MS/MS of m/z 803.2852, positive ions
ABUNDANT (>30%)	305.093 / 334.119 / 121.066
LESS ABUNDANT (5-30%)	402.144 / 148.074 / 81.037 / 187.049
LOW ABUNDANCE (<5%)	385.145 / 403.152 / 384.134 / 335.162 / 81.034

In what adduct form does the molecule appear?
[2M+H]+
Formula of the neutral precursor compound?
C23H19N3O4
Identify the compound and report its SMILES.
COc1cccc(C2c3c(-c4ccccc4O)n[nH]c3C(=O)N2Cc2ccco2)c1
Identify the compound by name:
5-[(furan-2-yl)methyl]-3-(2-hydroxyphenyl)-4-(3-methoxyphenyl)-1H,4H,5H,6H-pyrrolo[3,4-c]pyrazol-6-one
Instrument:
Bruker timsTOF Pro 2
CE:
60 eV
CCS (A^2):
294.9
